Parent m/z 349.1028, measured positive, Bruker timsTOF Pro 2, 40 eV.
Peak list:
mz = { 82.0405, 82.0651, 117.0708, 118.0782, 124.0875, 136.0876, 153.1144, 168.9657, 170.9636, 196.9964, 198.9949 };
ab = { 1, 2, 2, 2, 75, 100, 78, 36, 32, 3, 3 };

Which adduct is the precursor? [M+H]+. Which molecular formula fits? C16H21BrN4. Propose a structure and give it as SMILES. CC(C)(NCc1nnc2n1CCCC2)c1ccccc1Br.
